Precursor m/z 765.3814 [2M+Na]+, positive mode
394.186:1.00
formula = C19H25N5O3
instrument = Bruker timsTOF Pro 2
collision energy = 20 eV
ccs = 277.8
